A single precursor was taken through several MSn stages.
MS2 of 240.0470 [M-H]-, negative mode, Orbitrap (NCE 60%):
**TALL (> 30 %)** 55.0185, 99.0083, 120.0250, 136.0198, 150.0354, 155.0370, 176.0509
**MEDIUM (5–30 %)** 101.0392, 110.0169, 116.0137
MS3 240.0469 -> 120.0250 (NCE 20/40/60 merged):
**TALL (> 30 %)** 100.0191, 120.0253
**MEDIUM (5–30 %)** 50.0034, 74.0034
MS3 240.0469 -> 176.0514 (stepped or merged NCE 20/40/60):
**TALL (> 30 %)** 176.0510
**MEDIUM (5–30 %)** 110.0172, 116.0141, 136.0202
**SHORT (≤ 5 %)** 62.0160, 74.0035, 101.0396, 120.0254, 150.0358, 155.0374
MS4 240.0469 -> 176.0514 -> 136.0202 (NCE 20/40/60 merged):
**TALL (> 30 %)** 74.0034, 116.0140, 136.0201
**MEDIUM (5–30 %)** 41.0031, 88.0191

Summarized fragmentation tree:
C11H8F2NO3- -(C4H5FO3)-> C7H3FN-
C11H8F2NO3- -(CHFO2)-> C10H7FNO- -(C3H4)-> C7H3FNO-
Formula: C11H9F2NO3
Smiles: Fc1cccc(F)c1N1CC(C(=O)O)CC1=O
